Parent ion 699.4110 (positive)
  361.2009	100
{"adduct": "[2M+Na]+", "formula": "C20H26N4O", "fragments": "361.2009 C20H26N4NaO+", "instrument": "Bruker timsTOF Pro 2", "collision_energy": "20/40/60 eV combined", "ccs": "262.6"}
